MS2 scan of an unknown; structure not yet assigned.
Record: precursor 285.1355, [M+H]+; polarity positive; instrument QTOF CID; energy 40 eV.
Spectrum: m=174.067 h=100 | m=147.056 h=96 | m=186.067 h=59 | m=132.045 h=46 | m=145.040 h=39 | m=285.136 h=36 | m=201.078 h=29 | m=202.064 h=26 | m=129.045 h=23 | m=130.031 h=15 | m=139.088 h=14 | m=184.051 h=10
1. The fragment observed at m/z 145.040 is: C8H5N2O+
2. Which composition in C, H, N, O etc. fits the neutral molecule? C15H16N4O2
3. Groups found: benzene ring; pyrimidine
4. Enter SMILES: CCCCc1nc(Cn2cnc3ccccc3c2=O)no1
